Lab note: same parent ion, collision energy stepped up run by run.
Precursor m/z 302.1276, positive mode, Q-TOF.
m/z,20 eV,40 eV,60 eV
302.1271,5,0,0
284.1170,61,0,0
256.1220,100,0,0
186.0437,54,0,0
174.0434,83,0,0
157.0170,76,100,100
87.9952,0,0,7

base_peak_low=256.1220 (C12H19ClN3O+); base_peak_high=157.0170 (C6H6ClN2O+)
- Determine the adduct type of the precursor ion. [M+H]+
- Give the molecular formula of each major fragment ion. 284.1170 C13H19ClN3O2+, 256.1220 C12H19ClN3O+, 186.0437 C7H9ClN3O+, 174.0434 C6H9ClN3O+, 157.0170 C6H6ClN2O+
- Neutral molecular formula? C13H20ClN3O3
- Name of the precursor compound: 2-{[(4-chloro-1,5-dimethyl-1H-pyrazol-3-yl)formamido]methyl}-2-ethylbutanoic acid
- Proposed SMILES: OC(=O)C(CC)(CC)CNC(=O)c1nn(C)c(C)c1Cl
